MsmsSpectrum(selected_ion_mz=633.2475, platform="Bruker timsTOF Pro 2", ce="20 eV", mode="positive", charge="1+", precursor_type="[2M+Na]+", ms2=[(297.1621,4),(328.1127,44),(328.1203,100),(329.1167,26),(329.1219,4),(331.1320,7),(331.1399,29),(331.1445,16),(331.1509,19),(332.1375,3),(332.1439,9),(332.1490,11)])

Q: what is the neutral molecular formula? C14H16FN5O2
Hydrogen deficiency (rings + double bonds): 9
